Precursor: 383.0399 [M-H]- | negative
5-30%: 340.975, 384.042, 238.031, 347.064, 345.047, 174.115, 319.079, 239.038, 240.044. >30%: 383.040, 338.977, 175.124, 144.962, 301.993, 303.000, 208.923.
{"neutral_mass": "384.0466", "formula": "C17H18Cl2N2O2S", "smiles": "CC(C)N1Cc2cccc(NS(=O)(=O)c3ccc(Cl)cc3Cl)c2C1", "name": "2,4-dichloro-N-[2-(propan-2-yl)-2,3-dihydro-1H-isoindol-4-yl]benzene-1-sulfonamide", "instrument": "Bruker timsTOF Pro 2", "collision_energy": "40 eV", "ccs": "186.4"}
